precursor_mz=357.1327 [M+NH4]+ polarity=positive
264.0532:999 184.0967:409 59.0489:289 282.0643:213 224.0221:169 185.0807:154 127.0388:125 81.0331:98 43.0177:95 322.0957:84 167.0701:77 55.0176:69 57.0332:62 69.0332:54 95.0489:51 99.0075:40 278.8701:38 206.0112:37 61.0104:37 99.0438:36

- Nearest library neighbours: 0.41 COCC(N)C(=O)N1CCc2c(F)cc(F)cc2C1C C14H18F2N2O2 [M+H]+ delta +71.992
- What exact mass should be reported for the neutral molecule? 339.0988
- Molecular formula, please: C12H21NO8S
- Major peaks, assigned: 282.0643 C9H16NO7S+; 264.0532 C9H14NO6S+; 59.0489 C3H7O+
- Neutral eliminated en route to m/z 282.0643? C3H9NO
- Calc. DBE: 3
- Top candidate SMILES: CC1(C)OC2COC3(COS(N)(=O)=O)OC(C)(C)OC3C2O1
- Record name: topiramate
- Instrument: Orbitrap ID-X
- Energy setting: stepped or merged NCE 15/20/60
